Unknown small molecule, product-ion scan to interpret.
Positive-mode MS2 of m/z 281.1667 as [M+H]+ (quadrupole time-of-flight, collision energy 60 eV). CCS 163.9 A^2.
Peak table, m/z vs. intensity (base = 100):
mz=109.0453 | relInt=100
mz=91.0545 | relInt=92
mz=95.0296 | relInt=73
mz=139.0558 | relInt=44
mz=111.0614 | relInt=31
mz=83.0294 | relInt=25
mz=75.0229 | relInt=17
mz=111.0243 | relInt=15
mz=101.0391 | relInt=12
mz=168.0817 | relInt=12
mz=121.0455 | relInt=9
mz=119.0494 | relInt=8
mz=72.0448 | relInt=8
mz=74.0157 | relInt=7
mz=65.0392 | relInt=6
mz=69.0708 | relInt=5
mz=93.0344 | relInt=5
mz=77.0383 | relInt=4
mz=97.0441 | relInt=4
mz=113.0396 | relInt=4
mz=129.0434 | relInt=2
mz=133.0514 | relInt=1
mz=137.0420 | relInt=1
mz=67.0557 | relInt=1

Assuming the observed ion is [M+H]+, M is 281.1667 - 1.0073 = 280.1594 Da.
Only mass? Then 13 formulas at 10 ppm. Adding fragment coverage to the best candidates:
C15H21FN2O2 +2.6 ppm, 97%
C15H24N2OS -5.4 ppm, 78%
C10H24N4O3S +9.0 ppm, 58%
Evidence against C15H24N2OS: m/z 111.0614 is matched only by C7H8F+ from C15H21FN2O2.
Consensus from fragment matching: C15H21FN2O2 (+2.6 ppm error, RDBE 6).
The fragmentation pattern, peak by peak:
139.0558 C8H8FO+, loss of C7H14N2O
111.0614 C7H8F+, loss of C8H14N2O2
109.0453 C7H6F+, loss of C8H16N2O2; fluorobenzyl
95.0296 C6H4F+, loss of C9H18N2O2
91.0545 C7H7+, loss of C8H15FN2O2
83.0294 C5H4F+, loss of C10H18N2O2
75.0229 C6H3+, loss of C9H19FN2O2
Structure: NC(=O)CN(CCOc1ccccc1F)C1CCCC1 (C15H21FN2O2).
